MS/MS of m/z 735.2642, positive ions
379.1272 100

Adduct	[2M+Na]+
Neutral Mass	356.1372
Formula	C19H20N2O5
Fragments	379.1272 C19H20N2NaO5+
Rdbe	11
Instrument	Bruker timsTOF Pro 2
Collision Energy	20/40/60 eV combined
Ccs	254.5
